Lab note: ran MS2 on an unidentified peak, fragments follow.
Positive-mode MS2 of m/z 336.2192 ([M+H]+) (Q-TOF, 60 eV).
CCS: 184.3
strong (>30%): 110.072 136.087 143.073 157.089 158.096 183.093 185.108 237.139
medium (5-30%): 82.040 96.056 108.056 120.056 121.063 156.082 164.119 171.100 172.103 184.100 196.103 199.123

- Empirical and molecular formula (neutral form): C20H25N5
- What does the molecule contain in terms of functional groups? aniline nitrogen; benzene ring; pyridine; piperidine
- Please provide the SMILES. c1(C2CCN(c3c(C)c(C)nc4ccccc34)CC2)nncn1CC
